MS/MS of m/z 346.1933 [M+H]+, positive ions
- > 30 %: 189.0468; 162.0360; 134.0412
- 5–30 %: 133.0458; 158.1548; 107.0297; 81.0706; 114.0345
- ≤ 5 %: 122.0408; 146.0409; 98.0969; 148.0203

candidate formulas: C19H24FN3O2 (+2.2 ppm), C16H28FN3O2S (-7.5 ppm), C24H24FN (-9.4 ppm); 40 CHNOPSFCl formulas within 10 ppm
formula: C19H24FN3O2
fragments: 189.0468 C10H6FN2O+; 158.1548 C9H20NO+; 146.0409 C9H5FN+; 98.0969 C6H12N+; 81.0706 C6H9+
groups: amide, benzene ring, pyrazole, aryl fluoride
smiles: CCCN(CC1CCCCO1)C(=O)c1c[nH]nc1-c1ccccc1F
name: 3-(2-fluorophenyl)-N-[(oxan-2-yl)methyl]-N-propyl-1H-pyrazole-4-carboxamide
instrument: Bruker timsTOF Pro 2
collision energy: 60 eV
ccs: 179.2
